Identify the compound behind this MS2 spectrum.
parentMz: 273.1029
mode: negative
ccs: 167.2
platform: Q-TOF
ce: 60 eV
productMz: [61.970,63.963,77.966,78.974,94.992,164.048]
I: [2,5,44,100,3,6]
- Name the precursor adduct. [M-H]-
- What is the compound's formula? C10H18N4O3S
- Annotated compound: 4-[(3,5-dimethyl-1,2-oxazol-4-yl)methyl]piperazine-1-sulfonamide
- Candidate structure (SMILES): Cc1noc(C)c1CN1CCN(S(N)(=O)=O)CC1
